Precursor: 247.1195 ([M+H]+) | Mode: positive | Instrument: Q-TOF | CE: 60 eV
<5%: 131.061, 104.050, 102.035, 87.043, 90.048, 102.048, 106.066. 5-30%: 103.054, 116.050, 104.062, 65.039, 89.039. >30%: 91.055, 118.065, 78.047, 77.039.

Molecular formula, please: C12H14N4O2
Resolved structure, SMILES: COC(=O)CCn1nnc(-c2ccc(C)cc2)n1
